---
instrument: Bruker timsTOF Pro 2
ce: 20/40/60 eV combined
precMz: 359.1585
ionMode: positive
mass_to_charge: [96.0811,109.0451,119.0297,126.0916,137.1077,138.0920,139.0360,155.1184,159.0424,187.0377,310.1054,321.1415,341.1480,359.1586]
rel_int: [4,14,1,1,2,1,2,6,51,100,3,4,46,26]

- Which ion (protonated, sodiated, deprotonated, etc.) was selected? [M+H]+
- From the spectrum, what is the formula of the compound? C17H21F3N2O3
- Structure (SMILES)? N1(C(=O)c2ccc(C(F)(F)F)cc2C)CCCC(O)(CC(=O)NC)C1
